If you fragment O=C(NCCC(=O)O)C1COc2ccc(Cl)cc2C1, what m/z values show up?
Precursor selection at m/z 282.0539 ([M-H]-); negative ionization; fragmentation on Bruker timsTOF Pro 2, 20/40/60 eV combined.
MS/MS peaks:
major (above 30% of base peak): 282.0539 [C13H13ClNO4-] / 210.0322 [C10H9ClNO2-] / 167.0268 [C9H8ClO-]
moderate (5-30%): 192.0217 [C10H7ClNO-] / 180.0224 [C9H7ClNO-] / 88.0399 [C3H6NO2-]
Ion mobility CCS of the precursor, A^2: 169.2
